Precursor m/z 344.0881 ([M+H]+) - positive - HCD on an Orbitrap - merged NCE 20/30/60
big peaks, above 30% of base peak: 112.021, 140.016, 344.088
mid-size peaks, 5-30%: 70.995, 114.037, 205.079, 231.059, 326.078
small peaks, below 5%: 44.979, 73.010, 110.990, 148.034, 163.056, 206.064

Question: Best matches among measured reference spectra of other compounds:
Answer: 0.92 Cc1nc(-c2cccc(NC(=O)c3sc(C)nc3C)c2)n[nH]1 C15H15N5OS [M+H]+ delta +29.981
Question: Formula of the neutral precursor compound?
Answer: C17H17N3OS2
Question: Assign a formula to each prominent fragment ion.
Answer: 231.059 C12H11N2OS+; 205.079 C11H13N2S+; 140.016 C6H6NOS+; 114.037 C5H8NS+; 112.021 C5H6NS+
Question: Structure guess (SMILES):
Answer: Cc1ccc(-c2nc(NC(=O)c3sc(C)nc3C)sc2C)cc1
